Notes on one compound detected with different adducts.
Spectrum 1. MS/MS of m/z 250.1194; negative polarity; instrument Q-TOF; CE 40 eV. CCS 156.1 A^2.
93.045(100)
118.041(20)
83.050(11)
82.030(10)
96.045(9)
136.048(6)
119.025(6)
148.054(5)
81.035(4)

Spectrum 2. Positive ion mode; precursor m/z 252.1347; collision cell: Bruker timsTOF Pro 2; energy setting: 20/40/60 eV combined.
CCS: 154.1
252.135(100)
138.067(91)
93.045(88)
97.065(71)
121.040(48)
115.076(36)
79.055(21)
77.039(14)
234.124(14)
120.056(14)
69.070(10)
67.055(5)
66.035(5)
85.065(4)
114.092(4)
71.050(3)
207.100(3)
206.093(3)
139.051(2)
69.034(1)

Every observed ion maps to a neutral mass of 251.1267 from 250.1194 as [M-H]-, 251.1274 from 252.1347 as [M+H]+.
Predicted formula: C12H17N3O3
Main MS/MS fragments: from the [M+H]+ precursor, 138.067 C6H8N3O+; 121.040 C6H5N2O+; 115.076 C6H11O2+; 97.065 C6H9O+; 93.045 C5H5N2+
Putative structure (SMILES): Cc1nccnc1C(=O)NC1(CCO)CCOC1
